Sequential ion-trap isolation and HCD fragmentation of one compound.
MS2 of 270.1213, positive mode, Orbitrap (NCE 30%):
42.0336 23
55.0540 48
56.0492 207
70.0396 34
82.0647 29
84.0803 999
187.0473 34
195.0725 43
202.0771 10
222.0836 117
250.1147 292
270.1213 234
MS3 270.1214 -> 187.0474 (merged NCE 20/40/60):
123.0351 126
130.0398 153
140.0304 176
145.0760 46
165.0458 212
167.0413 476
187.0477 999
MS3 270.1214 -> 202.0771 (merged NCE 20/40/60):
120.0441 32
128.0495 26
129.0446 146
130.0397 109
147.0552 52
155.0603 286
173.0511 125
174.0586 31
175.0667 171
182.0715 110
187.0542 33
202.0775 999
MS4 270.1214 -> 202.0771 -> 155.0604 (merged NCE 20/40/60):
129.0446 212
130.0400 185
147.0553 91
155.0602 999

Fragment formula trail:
C13H15F3N3+ -(C5H9N)-> C8H6F3N2+
C13H15F3N3+ -(C2H6F2)-> C11H9FN3+ -(CH2FN)-> C10H7N2+
- Precursor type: [M+H]+
- Molecular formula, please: C13H14F3N3
- Resolved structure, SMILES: FC(F)(F)c1nc2ccccc2n1C1CCNCC1
